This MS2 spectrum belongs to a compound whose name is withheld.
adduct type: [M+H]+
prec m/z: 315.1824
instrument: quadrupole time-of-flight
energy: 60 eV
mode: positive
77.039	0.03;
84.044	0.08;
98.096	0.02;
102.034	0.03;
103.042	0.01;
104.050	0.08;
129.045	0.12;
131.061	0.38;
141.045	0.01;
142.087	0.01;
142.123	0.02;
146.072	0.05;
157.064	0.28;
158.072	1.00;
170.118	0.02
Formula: C17H22N4O2
Smiles: CC1CN(C(=O)CCNc2ncnc3ccccc23)CC(C)O1
